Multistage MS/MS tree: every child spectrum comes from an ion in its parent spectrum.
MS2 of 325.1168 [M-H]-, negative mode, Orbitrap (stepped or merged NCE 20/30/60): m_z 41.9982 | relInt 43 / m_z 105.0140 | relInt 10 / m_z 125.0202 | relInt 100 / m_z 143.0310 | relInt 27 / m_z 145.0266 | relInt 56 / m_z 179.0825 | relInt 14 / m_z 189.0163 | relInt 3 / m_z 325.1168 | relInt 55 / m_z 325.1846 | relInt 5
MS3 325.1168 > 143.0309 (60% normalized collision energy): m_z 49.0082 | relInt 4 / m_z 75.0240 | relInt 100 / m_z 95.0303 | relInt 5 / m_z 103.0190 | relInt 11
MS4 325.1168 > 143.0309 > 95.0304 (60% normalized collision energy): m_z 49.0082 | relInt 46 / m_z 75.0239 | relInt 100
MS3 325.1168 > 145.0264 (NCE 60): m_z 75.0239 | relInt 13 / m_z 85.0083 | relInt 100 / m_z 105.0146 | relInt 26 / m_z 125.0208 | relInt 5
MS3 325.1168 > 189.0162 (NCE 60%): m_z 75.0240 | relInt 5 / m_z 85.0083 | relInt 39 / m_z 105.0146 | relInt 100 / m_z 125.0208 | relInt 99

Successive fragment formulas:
C16H16F3N2O2- -(C9H12N2O2)-> C7H4F3-
formula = C16H17F3N2O2
smiles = O=C1CCC(NC(=O)c2cccc(C(F)F)c2F)C2(CCC2)N1
